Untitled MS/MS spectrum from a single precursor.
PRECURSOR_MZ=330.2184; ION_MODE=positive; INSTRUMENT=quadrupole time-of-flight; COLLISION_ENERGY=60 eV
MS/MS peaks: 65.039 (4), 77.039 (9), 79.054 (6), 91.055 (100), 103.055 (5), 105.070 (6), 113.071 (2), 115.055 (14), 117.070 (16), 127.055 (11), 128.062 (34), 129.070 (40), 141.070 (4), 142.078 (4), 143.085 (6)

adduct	[M+H]+
formula	C19H27N3O2
smiles	CC(C)c1noc(CNC(c2ccccc2)C2(CO)CCCC2)n1
